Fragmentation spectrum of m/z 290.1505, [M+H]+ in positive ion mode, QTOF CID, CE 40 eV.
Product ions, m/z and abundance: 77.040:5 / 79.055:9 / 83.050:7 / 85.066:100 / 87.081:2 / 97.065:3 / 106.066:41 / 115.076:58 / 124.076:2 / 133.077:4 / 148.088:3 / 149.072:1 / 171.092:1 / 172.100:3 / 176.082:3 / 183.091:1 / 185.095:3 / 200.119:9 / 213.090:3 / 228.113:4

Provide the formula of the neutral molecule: C15H19N3O3. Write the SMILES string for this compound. c1(-c2noc(C3(OC)CCOCC3)n2)cc(CC)ccn1.
